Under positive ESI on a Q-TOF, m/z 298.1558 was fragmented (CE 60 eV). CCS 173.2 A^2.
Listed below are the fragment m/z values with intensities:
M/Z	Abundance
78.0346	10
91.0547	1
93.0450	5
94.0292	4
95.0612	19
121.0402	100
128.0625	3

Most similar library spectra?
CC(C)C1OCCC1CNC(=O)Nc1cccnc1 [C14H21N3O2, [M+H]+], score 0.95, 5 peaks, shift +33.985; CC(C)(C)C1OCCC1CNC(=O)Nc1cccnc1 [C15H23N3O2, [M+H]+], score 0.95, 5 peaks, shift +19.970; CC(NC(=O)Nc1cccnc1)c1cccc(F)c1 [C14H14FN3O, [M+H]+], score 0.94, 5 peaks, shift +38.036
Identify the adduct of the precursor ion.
[M+H]+
Suggest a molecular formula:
C17H19N3O2
List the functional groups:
urea, benzene ring, pyridine
Structure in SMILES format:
O=C(NCC1CCOC1c1ccccc1)Nc1cccnc1
